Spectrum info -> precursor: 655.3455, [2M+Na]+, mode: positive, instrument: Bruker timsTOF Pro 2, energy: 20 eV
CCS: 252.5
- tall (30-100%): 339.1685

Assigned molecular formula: C18H24N2O3
Give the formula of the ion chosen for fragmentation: C36H48N4NaO6+
